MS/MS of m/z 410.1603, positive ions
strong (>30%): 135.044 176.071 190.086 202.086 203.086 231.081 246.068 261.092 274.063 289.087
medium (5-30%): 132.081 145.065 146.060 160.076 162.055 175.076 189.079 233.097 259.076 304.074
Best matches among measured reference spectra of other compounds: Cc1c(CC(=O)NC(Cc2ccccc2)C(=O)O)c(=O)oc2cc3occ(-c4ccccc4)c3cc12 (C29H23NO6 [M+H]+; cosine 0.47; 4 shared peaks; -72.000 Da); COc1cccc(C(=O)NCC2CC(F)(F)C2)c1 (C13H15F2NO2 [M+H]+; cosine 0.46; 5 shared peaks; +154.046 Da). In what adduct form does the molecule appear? [M+H]+. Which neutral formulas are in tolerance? C14H25F2N7OS2 (0.0 ppm), C23H23NO6 (+1.2 ppm), C19H27F4NS2 (+2.2 ppm), C13H30ClFN3O6P (-3.6 ppm), C21H20FN5O3 (-4.9 ppm); 73 CHNOPSFCl formulas within 5 ppm. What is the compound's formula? C23H23NO6. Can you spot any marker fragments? 135.044 = methylenedioxybenzyl or methoxybenzoyl. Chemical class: Hexahydrobenzophenanthridine alkaloids. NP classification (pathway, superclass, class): Alkaloids > Tyrosine alkaloids > Isoquinoline alkaloids. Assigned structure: CC(=O)OC1Cc2cc3c(cc2C2N(C)Cc4c(ccc5c4OCO5)C12C)OCO3. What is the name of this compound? Acetylcorynoline. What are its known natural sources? Corydalis incisa, Corydalis conspersa, Corydalis taliensis, Corydalis stricta and 5 more. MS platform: Orbitrap ID-X. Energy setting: 60% (normalized).
